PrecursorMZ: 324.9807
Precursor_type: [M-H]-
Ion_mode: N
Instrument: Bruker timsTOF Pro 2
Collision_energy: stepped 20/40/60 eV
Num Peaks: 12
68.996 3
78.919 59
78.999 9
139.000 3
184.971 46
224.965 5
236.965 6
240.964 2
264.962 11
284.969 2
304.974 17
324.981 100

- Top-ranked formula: C10H10BrF3N2O2
- What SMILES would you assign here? Cc1nc(NC(=O)COCC(F)(F)F)ccc1Br
